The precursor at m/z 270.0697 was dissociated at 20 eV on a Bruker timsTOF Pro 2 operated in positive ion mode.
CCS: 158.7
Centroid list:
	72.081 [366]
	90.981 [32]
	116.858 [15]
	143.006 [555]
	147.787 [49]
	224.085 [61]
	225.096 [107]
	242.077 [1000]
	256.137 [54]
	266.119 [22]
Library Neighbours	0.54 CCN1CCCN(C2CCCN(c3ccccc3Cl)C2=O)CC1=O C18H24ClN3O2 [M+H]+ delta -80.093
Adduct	[M+H-H2O]+
Neutral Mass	287.0724
Formula	C13H15ClFNO3
Fragments	242.077 C12H14ClFNO+, 143.006 C7H5ClF+, 72.081 C4H10N+
Neutral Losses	CO (carbon monoxide) to 242.077
Groups	carboxylic acid; amide; benzene ring; aryl fluoride; aryl chloride
Smiles	CC(C)(CNC(=O)Cc1c(F)cccc1Cl)C(=O)O
Name	3-[2-(2-chloro-6-fluorophenyl)acetamido]-2,2-dimethylpropanoic acid
